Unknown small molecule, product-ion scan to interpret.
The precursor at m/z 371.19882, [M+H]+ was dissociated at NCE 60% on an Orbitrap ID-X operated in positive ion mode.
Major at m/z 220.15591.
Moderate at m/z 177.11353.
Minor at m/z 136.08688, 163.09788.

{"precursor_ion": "C19H24FN6O+", "fragments": "220.15591 C11H18N5+, 177.11353 C9H13N4+, 136.08688 C7H10N3+", "formula": "C19H23FN6O", "smiles": "c1c(F)cccc1CNC(=O)N1CCN(C2=CC3=NCC(C)N3C=N2)CC1", "name": "N-[(3-FLUOROPHENYL)METHYL]-4-{3-METHYL-2H,3H-IMIDAZO[1,2-C]PYRIMIDIN-7-YL}PIPERAZINE-1-CARBOXAMIDE"}
